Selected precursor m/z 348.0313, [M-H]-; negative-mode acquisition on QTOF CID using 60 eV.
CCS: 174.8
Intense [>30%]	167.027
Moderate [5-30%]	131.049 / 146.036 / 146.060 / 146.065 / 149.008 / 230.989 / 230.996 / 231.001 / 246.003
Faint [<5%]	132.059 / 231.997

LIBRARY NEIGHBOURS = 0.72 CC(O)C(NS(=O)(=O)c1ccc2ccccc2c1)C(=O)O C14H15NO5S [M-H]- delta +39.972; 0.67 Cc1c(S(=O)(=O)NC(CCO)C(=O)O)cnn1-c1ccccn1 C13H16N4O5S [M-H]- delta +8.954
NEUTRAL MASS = 349.0387
CANDIDATE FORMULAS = C13H16ClNO6S (-0.3 ppm), C9H12ClF4N5OS (-0.4 ppm), C12H6ClF2N9 (-4.9 ppm); 118 CHNOPSFCl formulas within 10 ppm
FORMULA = C13H16ClNO6S
PRECURSOR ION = C13H15ClNO6S-
FRAGMENTS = 230.989 C9H8ClO3S-, 167.027 C9H8ClO-, 149.008 C8H5OS-, 131.049 C9H7O-
RDBE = 6
GROUPS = carboxylic acid; alcohol; sulfonamide; benzene ring; aryl chloride
SMILES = CC1Cc2cc(S(=O)(=O)NC(C(=O)O)C(C)O)cc(Cl)c2O1
